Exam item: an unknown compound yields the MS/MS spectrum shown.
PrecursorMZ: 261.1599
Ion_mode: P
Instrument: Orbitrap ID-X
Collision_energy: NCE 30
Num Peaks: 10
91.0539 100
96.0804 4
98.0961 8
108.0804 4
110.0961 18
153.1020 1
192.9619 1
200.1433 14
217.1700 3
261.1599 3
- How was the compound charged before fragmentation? [M+H]+
- Assigned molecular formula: C15H20N2O2
- Candidate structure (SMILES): CC1CN(C(=O)OCc2ccccc2)C12CCNC2
